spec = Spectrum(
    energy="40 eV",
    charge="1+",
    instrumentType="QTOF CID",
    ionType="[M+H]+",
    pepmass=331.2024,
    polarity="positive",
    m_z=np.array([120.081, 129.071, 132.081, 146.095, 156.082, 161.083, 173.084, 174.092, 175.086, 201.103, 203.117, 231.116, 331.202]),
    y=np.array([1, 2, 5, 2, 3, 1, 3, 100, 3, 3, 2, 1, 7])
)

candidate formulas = C19H26N2O3 (+2.4 ppm), C16H30ClF3O (+4.2 ppm), C15H30F3O2P (+4.8 ppm), C17H23FN6 (-5.1 ppm); 26 CHNOPSFCl formulas within 10 ppm
formula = C19H26N2O3
groups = amide; lactam; benzene ring
smiles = CC(NC(=O)COC1CCCCC1)c1ccc2c(c1)CCC(=O)N2
name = 2-(cyclohexyloxy)-N-[1-(2-oxo-1,2,3,4-tetrahydroquinolin-6-yl)ethyl]acetamide
